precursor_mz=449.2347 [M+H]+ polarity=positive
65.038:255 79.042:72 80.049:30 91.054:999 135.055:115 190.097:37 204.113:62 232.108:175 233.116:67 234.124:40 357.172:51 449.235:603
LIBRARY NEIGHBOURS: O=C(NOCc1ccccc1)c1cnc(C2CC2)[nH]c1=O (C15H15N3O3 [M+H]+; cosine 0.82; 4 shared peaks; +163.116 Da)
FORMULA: C26H29FN4O2
FRAGMENTS: 232.108 C12H14N3O2+; 135.055 C7H7N2O+; 91.054 C7H7+
DIAGNOSTIC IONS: 91.054 = benzyl/tropylium
SMILES: O=c1c2c(nc(C(C)C)n1CC(=O)NCc1ccc(F)cc1)CN(Cc1ccccc1)CC2
INSTRUMENT: Orbitrap ID-X, MSn scans merged into one pseudo-MS2
COLLISION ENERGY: stepped or merged NCE 20/40/45/60
